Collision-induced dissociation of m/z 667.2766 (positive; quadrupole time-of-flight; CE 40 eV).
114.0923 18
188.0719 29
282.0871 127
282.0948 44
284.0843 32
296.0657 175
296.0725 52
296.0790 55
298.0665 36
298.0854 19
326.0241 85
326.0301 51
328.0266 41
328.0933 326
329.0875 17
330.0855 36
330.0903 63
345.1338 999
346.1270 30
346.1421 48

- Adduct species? [2M+Na]+
- Calculate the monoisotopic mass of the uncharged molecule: 322.1430
- Formula: C18H18N4O2
- Elucidated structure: CNC(=O)Cc1noc(-c2cc(C3CC3)nc3ccc(C)cc23)n1
